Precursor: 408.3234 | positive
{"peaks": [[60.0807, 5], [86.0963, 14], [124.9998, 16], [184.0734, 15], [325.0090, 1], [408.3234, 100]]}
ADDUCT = [M]+
FORMULA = C21H47NO4P+
FRAGMENTS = 184.0734 C5H15NO4P+; 124.9998 C2H6O4P+; 86.0963 C5H12N+; 60.0807 C3H10N+
NP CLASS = Fatty acids > Glycerophospholipids
SMILES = CCCCCCCCCCCCCCCCOP(=O)(O)OCC[N+](C)(C)C
NAME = Miltefosine
REPORTED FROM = Xenorhabdus nematophila, Carica papaya
INSTRUMENT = Orbitrap ID-X
COLLISION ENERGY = NCE 20
